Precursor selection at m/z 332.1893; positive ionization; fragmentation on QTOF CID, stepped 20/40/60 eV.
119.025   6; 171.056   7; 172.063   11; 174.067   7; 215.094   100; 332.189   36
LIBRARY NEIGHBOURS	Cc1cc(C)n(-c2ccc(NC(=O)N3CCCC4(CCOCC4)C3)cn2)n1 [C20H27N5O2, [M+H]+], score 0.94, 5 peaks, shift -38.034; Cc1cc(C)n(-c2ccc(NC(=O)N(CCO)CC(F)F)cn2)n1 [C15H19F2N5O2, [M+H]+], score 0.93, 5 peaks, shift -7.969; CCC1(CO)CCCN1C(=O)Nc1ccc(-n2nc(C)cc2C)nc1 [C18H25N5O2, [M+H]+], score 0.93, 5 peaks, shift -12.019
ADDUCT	[M+H]+
FORMULA	C17H22FN5O
FRAGMENTS	215.094 C11H11N4O+; 174.067 C9H8N3O+; 171.056 C10H7N2O+; 119.025 C6H3N2O+
RDBE	9
SMILES	c1c(C)nn(-c2ccc(NC(=O)N3CCCC(C)(F)C3)cn2)c1C
